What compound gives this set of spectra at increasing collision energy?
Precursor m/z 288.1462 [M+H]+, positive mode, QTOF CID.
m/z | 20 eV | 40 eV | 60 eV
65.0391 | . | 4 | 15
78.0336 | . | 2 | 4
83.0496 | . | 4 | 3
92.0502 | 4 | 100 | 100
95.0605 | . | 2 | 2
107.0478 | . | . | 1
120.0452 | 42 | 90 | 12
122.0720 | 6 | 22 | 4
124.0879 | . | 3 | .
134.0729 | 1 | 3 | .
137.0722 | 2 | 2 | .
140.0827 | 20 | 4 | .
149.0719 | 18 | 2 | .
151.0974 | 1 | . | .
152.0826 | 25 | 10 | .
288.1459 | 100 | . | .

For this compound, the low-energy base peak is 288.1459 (C14H18N5O2+) and the high-energy base peak is 92.0502 (C6H6N+).
Q: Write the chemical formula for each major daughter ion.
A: 152.0826 C7H10N3O+, 149.0719 C8H9N2O+, 140.0827 C6H10N3O+, 122.0720 C6H8N3+, 120.0452 C7H6NO+, 92.0502 C6H6N+, 65.0391 C5H5+
Q: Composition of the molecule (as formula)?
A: C14H17N5O2
Q: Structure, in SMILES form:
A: c1ccnc(C)c1C(=O)NCC1CCOC1c1ncn[nH]1
